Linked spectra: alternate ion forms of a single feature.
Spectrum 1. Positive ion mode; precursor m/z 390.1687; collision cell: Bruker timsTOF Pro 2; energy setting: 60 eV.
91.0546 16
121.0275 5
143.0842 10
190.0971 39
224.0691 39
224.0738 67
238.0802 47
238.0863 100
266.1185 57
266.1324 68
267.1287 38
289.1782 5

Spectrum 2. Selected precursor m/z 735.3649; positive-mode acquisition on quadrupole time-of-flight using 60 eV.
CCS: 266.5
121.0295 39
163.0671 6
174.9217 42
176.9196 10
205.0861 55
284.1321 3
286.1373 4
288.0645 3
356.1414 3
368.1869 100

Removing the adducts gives 367.1795 from 390.1687 as [M+Na]+, 367.1788 from 735.3649 as [2M+H]+.
formula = C22H25NO4
fragments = from the [M+Na]+ precursor, 266.1185 C17H16NO2+; 238.0863 C15H12NO2+; 224.0691 C12H11NNaO2+; 121.0275 C7H5O2+; 91.0546 C7H7+
smiles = CC1CCN(C(=O)c2ccc(OC3CCOCC3)cc2)c2c(O)cccc21
